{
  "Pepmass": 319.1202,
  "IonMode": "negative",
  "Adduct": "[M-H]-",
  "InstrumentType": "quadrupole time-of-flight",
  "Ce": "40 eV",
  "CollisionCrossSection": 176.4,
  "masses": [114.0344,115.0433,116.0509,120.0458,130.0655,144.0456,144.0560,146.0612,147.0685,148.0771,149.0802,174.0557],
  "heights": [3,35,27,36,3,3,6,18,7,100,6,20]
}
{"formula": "C18H16N4O2", "fragments": "174.0557 C10H8NO2-, 148.0771 C9H10NO-, 146.0612 C9H8NO-, 144.0560 C8H6N3-, 120.0458 C7H6NO-, 116.0509 C8H6N-, 115.0433 C8H5N-, 114.0344 C8H4N-", "smiles": "O=C(c1ccc(-n2ccnn2)cc1)N1CCCc2cccc(O)c21"}
